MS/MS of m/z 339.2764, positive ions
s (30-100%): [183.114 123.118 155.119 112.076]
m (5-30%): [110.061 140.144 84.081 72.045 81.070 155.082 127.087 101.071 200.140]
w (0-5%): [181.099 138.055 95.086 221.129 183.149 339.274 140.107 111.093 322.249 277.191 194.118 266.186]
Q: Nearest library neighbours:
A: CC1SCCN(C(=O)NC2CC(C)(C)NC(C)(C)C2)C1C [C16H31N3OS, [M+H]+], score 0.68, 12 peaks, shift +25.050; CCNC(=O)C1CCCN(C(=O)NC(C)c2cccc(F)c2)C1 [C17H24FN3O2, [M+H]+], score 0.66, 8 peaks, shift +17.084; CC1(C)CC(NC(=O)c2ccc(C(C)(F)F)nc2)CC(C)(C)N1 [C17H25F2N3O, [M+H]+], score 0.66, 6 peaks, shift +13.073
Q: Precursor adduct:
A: [M+H]+
Q: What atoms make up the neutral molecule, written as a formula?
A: C18H34N4O2
Q: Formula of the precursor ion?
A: C18H35N4O2+
Q: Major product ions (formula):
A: 183.114 C9H15N2O2+; 155.119 C8H15N2O+; 140.144 C9H18N+; 123.118 C9H15+; 112.076 C6H10NO+; 110.061 C6H8NO+; 84.081 C5H10N+; 72.045 C3H6NO+
Q: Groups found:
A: amide; secondary amine; urea; piperidine
Q: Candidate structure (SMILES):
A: CN(C)C(=O)N1CCC(C(=O)NC2CC(C)(C)NC(C)(C)C2)CC1
Q: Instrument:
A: Bruker timsTOF Pro 2
Q: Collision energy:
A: 40 eV
Q: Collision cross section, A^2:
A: 181.9
